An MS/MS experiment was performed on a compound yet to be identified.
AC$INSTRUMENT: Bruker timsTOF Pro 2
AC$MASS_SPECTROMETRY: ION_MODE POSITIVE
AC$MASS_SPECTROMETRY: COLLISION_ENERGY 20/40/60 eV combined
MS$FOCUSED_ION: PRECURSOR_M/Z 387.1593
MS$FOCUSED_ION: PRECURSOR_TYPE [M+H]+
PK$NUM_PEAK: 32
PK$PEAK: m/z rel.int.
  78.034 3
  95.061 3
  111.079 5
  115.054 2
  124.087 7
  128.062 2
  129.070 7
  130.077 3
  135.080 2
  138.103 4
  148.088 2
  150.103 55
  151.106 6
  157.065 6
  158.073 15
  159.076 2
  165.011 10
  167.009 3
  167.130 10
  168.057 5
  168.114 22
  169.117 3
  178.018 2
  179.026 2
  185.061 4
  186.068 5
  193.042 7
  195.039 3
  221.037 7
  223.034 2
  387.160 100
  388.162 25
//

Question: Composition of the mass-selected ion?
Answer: C20H24ClN4O2+
Question: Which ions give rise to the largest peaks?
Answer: 221.037 C12H10ClO2+; 193.042 C11H10ClO+; 167.130 C8H15N4+; 165.011 C9H6ClO+; 157.065 C11H9O+; 150.103 C8H12N3+; 129.070 C10H9+; 124.087 C6H10N3+
Question: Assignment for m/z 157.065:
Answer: C11H9O+
Question: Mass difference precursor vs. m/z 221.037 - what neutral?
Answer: C8H14N4
Question: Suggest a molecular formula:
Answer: C20H23ClN4O2
Question: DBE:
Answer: 11
Question: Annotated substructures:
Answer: amide, benzene ring, aryl chloride
Question: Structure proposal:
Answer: CCc1nc2n(n1)CC(NC(=O)C1CC13CCOc1ccc(Cl)cc13)CC2
